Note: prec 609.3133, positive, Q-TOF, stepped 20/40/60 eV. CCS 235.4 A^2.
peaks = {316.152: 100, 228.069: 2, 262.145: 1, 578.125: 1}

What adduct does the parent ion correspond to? [2M+Na]+
What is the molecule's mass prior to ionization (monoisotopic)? 293.1627
MolecularFormula: C16H23NO4
Major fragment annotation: 316.152 C16H23NNaO4+
Proposed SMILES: COC(=O)CCCC(=O)N1CCCCC1c1ccc(C)o1
Any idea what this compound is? methyl 5-[2-(5-methylfuran-2-yl)piperidin-1-yl]-5-oxopentanoate
